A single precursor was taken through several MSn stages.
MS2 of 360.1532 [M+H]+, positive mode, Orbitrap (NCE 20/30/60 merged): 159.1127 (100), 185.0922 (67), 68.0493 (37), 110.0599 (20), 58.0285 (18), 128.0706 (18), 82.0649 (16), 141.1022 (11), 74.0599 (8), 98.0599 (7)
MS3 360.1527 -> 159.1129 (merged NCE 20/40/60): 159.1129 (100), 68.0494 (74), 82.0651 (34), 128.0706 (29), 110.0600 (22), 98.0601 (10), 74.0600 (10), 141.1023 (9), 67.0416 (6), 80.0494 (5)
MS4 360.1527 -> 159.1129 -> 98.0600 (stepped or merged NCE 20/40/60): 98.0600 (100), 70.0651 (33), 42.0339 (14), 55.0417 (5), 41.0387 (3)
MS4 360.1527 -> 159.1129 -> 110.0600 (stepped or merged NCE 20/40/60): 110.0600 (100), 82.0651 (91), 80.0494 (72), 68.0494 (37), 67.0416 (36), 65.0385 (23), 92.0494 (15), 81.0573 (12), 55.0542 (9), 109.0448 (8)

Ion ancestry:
C16H21F3N3O3+ -(C9H6F3NO)-> C7H15N2O2+ -(C2H7NO)-> C5H8NO+
C16H21F3N3O3+ -(C9H6F3NO)-> C7H15N2O2+ -(CH7NO)-> C6H8NO+
Composition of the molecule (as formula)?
C16H20F3N3O3
Resolved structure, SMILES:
CNC(=O)CC1CN(C(=O)NCc2cccc(C(F)(F)F)c2)CC1O
